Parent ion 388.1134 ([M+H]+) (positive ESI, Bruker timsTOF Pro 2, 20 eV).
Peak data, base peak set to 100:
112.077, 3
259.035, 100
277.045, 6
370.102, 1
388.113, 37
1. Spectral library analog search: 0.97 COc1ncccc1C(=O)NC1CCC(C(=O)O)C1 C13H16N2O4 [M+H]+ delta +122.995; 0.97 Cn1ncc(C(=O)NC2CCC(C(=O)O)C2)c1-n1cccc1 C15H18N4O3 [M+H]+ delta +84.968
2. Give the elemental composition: C19H18FN3O3S
3. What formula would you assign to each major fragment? 259.035 C13H8FN2OS+
4. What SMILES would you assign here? Cc1nn(-c2ccc(F)cc2)c2sc(C(=O)N(C)C3CC(C(=O)O)C3)cc12
